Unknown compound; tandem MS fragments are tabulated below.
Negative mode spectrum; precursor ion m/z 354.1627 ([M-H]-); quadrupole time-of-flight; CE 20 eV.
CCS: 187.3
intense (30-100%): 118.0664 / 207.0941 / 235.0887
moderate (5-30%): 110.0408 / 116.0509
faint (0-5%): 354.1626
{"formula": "C20H22FN3O2", "smiles": "c1(F)cccc(NC(=O)CN(C)C(C)C(=O)N2CCc3ccccc32)c1"}
